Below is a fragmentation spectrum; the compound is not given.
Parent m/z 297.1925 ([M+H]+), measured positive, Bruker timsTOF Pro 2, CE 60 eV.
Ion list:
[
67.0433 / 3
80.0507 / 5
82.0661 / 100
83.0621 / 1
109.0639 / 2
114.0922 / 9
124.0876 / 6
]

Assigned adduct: [M+H]+. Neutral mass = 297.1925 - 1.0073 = 296.1852 Da.
Even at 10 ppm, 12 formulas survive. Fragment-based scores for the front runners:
C14H24N4O3 +1.3 ppm, 100%
C12H21FN8 -7.1 ppm, 93%
C12H23F3N4O +9.5 ppm, 98%
Of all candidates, C14H24N4O3 explains the product ions best (+1.3 ppm, RDBE 5).
The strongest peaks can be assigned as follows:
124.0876 C6H10N3+, loss of C8H15NO3
114.0922 C6H12NO+, loss of C8H13N3O2
82.0661 C5H8N+, loss of C9H17N3O3
80.0507 C5H6N+, loss of C9H19N3O3
Cleavage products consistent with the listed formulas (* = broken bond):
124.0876 *CCc1cc(N*)n(C)n1
114.0922 *C1CC(OC)CN1C
82.0661 *C1CC(*)N(C)C1
80.0507 *C1CC(*)N(C)C1
Correct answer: COCCc1cc(NC(=O)C2CC(OC)CN2C)n(C)n1 with formula C14H24N4O3
